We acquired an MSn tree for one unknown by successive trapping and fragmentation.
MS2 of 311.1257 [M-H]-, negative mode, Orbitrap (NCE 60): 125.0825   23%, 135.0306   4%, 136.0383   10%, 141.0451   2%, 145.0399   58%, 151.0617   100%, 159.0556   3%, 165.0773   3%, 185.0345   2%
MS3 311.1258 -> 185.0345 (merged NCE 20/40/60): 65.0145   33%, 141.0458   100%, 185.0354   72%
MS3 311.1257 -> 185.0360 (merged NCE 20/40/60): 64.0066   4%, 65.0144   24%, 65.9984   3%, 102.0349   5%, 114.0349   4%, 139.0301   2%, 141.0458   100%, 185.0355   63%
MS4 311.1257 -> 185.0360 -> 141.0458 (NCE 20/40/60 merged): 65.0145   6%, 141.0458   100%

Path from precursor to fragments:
C15H15N6O2- -(C5H10N4)-> C10H5N2O2- -(CO2)-> C9H5N2-
1. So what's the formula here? C15H16N6O2
2. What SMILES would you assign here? CC(C)c1nc(NC(=O)Cn2cnc3ccccc3c2=O)n[nH]1
3. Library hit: N-(5-isopropyl-1H-1,2,4-triazol-3-yl)-2-(4-oxo-3(4H)-quinazolinyl)acetamide
